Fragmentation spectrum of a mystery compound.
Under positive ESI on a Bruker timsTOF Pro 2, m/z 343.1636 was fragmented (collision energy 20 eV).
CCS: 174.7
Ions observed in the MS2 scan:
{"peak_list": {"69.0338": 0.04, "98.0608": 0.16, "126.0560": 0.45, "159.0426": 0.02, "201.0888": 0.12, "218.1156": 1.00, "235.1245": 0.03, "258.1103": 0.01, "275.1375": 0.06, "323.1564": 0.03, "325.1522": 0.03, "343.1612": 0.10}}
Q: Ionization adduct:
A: [M+H]+
Q: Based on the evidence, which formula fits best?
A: C17H21F3N2O2
Q: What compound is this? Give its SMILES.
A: C1(C(=O)NCC(=O)NCC(C)(C)c2cccc(C(F)(F)F)c2)CC1
Q: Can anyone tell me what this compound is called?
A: 2-(cyclopropylformamido)-N-{2-methyl-2-[3-(trifluoromethyl)phenyl]propyl}acetamide
